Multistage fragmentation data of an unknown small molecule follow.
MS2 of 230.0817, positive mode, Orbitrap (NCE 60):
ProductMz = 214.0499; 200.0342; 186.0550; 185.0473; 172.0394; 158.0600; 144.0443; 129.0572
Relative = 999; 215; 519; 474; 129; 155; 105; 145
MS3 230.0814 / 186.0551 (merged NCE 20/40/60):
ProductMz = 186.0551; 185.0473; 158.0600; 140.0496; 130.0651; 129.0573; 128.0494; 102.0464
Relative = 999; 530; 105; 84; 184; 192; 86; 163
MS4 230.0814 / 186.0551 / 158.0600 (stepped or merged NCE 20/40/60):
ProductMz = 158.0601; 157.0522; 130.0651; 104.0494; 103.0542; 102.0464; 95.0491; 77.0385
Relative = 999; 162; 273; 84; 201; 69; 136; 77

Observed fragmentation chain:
C13H12NO3+, minus C2H4O gives C11H8NO2+, minus CO gives C10H8NO+
ADDUCT: [M+H]+
FORMULA: C13H11NO3
SMILES: COc1ccc2nc3occc3c(OC)c2c1
NAME: Pteleine
MAIN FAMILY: Rutaceae
